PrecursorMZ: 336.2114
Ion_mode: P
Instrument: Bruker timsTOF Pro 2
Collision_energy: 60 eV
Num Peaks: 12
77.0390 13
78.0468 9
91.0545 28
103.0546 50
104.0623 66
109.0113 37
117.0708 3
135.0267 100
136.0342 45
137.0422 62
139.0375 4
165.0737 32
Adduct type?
[M+H]+
Best-fit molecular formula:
C18H29N3OS
Main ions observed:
165.0737 C10H13S+, 137.0422 C8H9S+, 136.0342 C8H8S+, 135.0267 C8H7S+, 109.0113 C6H5S+, 104.0623 C8H8+, 103.0546 C8H7+, 91.0545 C7H7+
From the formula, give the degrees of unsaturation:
6
Best-matching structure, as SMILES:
CCSc1ccc(C(C)NC(=O)N2CCC(CN(C)C)C2)cc1
So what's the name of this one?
3-[(dimethylamino)methyl]-N-{1-[4-(ethylsulfanyl)phenyl]ethyl}pyrrolidine-1-carboxamide
